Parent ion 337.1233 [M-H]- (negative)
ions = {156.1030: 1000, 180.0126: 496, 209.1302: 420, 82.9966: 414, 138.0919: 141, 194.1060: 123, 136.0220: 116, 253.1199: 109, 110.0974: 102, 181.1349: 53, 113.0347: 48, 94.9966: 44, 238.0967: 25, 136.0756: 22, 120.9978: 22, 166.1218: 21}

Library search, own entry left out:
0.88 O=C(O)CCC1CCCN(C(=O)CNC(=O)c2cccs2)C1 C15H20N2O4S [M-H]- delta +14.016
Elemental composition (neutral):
C16H22N2O4S
Interpreted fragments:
253.1199 C12H17N2O4-, 209.1302 C11H17N2O2-, 194.1060 C10H14N2O2-, 180.0126 C8H6NO2S-, 156.1030 C8H14NO2-, 138.0919 C8H12NO-, 136.0220 C7H6NS-, 82.9966 C4H3S-
IHD?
7
Please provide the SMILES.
CC(NC(=O)c1cccs1)C(=O)N1CCCCC1CCC(=O)O
MS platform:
Bruker timsTOF Pro 2
Energy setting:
40 eV
Collision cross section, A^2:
178.2
